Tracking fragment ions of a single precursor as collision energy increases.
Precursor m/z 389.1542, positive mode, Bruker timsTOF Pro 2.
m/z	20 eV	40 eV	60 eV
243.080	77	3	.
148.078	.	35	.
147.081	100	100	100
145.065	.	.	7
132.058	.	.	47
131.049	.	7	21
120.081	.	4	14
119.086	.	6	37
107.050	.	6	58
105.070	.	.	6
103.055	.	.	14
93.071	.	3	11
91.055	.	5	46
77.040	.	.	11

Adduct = [M+H]+
Fragments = 147.081 C10H11O+, 132.058 C9H8O+, 131.049 C9H7O+, 120.081 C8H10N+, 119.086 C9H11+, 107.050 C7H7O+, 103.055 C8H7+, 93.071 C7H9+
Formula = C20H24N2O4S
Name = N-(5-hydroxy-1,2,3,4-tetrahydronaphthalen-1-yl)-3,4-dimethyl-5-(methylsulfamoyl)benzamide
Smiles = CNS(=O)(=O)c1cc(C(=O)NC2CCCc3c(O)cccc32)cc(C)c1C
